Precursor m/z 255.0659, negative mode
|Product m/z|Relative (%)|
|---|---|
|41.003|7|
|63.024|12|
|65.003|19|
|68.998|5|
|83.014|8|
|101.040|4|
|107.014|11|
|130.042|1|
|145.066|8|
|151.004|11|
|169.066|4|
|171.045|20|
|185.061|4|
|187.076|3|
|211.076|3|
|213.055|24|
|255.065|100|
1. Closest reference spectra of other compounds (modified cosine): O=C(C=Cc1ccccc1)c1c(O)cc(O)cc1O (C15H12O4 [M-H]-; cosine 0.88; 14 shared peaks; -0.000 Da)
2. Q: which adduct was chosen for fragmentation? [M-H]-
3. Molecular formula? C15H12O4
4. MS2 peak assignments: 213.055 C13H9O3-, 107.014 C6H3O2-, 63.024 C5H3-
5. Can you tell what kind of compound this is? Phenylpropanoids and polyketides > Flavonoids > Flavans
6. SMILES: O=C1CC(c2ccccc2)Oc2cc(O)cc(O)c21
7. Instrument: Orbitrap ID-X, MSn scans merged into one pseudo-MS2
8. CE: merged NCE 20/40/45/60
